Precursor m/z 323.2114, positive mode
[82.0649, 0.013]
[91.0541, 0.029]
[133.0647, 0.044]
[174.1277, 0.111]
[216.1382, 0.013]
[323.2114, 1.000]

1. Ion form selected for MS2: [M+H]+
2. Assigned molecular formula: C21H26N2O
3. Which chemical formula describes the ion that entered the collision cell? C21H27N2O+
4. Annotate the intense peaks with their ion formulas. 174.1277 C12H16N+; 133.0647 C9H9O+
5. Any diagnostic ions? 91.0541 = benzyl/tropylium
6. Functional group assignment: amide; tertiary amine; benzene ring; piperidine
7. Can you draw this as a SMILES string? Cc1cc(C)cc(C(=O)NC2CCN(Cc3ccccc3)CC2)c1
8. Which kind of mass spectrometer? Orbitrap ID-X
9. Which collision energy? NCE 20
